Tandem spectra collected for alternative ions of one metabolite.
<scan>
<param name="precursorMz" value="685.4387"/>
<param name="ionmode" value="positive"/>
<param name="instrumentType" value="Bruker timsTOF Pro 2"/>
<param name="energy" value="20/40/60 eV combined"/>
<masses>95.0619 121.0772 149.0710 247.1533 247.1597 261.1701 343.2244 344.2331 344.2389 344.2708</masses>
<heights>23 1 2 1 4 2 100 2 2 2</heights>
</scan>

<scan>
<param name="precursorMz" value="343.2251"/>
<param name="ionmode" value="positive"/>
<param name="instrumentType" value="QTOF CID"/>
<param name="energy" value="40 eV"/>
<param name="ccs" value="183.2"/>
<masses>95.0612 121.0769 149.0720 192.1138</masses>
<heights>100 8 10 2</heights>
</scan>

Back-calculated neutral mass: 342.2157 from 685.4387 as [2M+H]+; 342.2178 from 343.2251 as [M+H]+.
Q: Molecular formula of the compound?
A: C18H26N6O
Q: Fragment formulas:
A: from the [M+H]+ precursor, 149.0720 C8H9N2O+, 121.0769 C7H9N2+, 95.0612 C5H7N2+
Q: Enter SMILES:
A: CN(C)c1ccc(C(=O)N2CCCN(Cc3cnn(C)c3)CC2)nc1
Q: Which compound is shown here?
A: N,N-dimethyl-6-{4-[(1-methyl-1H-pyrazol-4-yl)methyl]-1,4-diazepane-1-carbonyl}pyridin-3-amine
